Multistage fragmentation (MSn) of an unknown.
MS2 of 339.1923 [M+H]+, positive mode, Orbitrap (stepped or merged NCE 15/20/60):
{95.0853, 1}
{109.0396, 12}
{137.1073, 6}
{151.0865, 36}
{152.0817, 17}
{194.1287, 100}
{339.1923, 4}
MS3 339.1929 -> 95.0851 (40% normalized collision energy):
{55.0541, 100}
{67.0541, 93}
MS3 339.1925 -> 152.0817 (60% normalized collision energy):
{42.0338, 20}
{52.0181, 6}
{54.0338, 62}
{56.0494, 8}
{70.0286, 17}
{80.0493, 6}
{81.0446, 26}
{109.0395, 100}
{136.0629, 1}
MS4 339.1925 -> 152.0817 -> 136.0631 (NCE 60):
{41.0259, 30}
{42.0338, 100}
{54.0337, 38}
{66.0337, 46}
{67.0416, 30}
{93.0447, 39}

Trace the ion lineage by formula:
C18H23N6O+ -(C11H13N3)-> C7H10N3O+ -(H2N)-> C7H8N2O+
{"formula": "C18H22N6O", "smiles": "CC(C)c1cc(C(=O)NCCn2cc(-c3ccccc3)nn2)n(C)n1"}
